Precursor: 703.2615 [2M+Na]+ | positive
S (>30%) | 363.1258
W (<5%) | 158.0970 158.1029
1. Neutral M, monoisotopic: 340.1358
2. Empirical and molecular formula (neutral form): C18H20N4OS
3. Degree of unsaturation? 11
4. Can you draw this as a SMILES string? n1(-c2ccccc2)cc(C(C)(C)NC(=O)C(C)c2cccs2)nn1
5. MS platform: Bruker timsTOF Pro 2
6. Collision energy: 20/40/60 eV combined
7. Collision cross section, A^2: 264.0
